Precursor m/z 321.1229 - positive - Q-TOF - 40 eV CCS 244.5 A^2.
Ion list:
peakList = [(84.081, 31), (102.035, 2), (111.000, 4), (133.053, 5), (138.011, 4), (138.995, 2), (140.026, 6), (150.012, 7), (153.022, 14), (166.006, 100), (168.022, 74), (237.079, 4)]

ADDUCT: [M+H]+
FORMULA: C14H17ClN6O
GROUPS: amide; aniline nitrogen; benzene ring; pyrrolidine; aryl chloride
SMILES: Cn1nnnc1CNc1ccc(Cl)cc1C(=O)N1CCCC1
